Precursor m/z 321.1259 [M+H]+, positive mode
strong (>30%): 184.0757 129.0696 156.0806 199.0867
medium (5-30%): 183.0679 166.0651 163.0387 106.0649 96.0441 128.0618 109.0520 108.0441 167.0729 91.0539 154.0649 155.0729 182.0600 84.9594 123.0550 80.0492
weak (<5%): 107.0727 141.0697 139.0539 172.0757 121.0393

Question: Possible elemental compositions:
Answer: C17H13FN6 (+0.2 ppm), C13H24ClF3OS (-0.7 ppm), C10H23Cl2FN4O2 (+1.3 ppm), C16H20N2O3S (-2.6 ppm); 30 CHNOPSFCl formulas within 5 ppm
Question: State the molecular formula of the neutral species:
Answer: C16H20N2O3S
Question: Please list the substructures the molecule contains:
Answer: sulfonamide, benzene ring, pyridine
Question: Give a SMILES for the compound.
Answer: CCCS(=O)(=O)N(C)Cc1cccnc1Oc1ccccc1
Question: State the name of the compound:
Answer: N-METHYL-N-[(2-PHENOXYPYRIDIN-3-YL)METHYL]PROPANE-1-SULFONAMIDE
Question: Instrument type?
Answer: Orbitrap ID-X
Question: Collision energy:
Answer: 60% (normalized)
